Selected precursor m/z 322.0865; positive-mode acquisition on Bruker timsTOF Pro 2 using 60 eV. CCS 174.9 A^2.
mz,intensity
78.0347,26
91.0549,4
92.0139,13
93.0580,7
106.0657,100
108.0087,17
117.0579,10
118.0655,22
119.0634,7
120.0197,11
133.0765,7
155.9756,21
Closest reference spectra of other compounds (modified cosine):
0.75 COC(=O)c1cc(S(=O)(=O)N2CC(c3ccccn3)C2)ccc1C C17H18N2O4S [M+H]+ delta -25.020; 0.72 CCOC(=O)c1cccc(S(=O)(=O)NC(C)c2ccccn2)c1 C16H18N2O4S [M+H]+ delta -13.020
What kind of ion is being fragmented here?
[M+H]+
Which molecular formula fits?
C14H15N3O4S
Write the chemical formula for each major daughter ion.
118.0655 C8H8N+, 106.0657 C7H8N+, 78.0347 C5H4N+
Best-matching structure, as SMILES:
COC(=O)c1cc(S(=O)(=O)N2CC(c3ccccn3)C2)c[nH]1
